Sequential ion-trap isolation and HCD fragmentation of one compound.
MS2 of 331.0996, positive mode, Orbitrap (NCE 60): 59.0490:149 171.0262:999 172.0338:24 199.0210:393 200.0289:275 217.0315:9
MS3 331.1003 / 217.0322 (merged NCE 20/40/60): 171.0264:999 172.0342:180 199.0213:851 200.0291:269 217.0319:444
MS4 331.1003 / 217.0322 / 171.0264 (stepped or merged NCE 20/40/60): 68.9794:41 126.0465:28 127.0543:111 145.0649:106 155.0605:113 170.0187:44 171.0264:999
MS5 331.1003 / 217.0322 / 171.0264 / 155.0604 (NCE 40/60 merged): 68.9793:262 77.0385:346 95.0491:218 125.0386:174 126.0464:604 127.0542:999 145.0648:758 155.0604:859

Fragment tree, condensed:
C18H19O4S+, minus C6H10O2 gives C12H9O2S+, minus CH2O2 gives C11H7S+
adduct: [M+H]+
formula: C18H18O4S
smiles: CCOC(=O)C(C)(C)Oc1cccc2c3ccccc3[s+]([O-])c12
name: ethyl 2-methyl-2-[(5-oxidodibenzo[b,d]thien-4-yl)oxy]propanoate
